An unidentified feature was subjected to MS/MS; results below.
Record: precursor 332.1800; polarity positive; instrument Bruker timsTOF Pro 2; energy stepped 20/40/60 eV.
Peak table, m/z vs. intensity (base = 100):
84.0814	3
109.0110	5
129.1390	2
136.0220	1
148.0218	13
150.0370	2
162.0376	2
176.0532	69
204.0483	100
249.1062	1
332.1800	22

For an [M+H]+ ion, the uncharged species has mass 332.1800 - 1.0073 = 331.1727 Da.
A 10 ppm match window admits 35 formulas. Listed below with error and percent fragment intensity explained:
C10H27ClFN7S +1.8 ppm, 52%
C12H24F3N3O4 +2.5 ppm, 94%
C18H25N3OS +2.7 ppm, 97%
C10H21N9O4 +3.2 ppm, 94%
C8H23F2N9OS +3.9 ppm, 88%
Fragment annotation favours C18H25N3OS, with a +2.7 ppm error and RDBE of 8.
Fragments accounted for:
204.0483 C11H10NOS+, loss of C7H16N2
176.0532 C10H10NS+, loss of C8H16N2O
148.0218 C8H6NS+, loss of C10H20N2O
84.0814 C5H10N+, loss of C13H16N2OS; tetrahydropyridinium (piperidine type)
Spectrum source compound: CN(C)C1CCN(C(=O)CCCc2nc3ccccc3s2)CC1, C18H25N3OS.
